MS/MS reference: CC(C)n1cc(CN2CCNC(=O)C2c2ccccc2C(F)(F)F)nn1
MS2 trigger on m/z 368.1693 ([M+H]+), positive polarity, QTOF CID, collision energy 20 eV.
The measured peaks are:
<pre>
{96.081, 89}
{225.084, 41}
{227.079, 18}
{228.087, 15}
{245.089, 54}
{328.156, 26}
{340.174, 100}
{368.170, 77}
</pre>
CCS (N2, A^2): 181.5
